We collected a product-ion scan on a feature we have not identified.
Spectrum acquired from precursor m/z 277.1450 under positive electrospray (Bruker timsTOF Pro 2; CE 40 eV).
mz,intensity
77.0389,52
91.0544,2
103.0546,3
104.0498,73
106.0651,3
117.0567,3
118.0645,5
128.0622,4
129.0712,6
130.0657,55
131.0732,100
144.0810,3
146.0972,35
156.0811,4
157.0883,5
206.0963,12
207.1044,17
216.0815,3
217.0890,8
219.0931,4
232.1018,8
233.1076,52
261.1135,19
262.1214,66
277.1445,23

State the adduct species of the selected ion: [M+H-H2O]+
Monoisotopic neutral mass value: 294.1481
Give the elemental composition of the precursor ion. C17H17N4+
The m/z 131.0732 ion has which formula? C9H9N+
List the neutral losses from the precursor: CH3 (a methyl radical) to 262.1214
Do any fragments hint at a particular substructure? 91.0544 = benzyl/tropylium; 77.0389 = phenyl
Which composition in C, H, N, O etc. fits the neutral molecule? C17H18N4O
Which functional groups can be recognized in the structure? alcohol, aniline nitrogen, benzene ring
Q: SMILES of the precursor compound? c1cccc(-n2cc(C(C)Nc3cccc(CO)c3)nn2)c1
What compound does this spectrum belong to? (3-{[1-(1-phenyl-1H-1,2,3-triazol-4-yl)ethyl]amino}phenyl)methanol
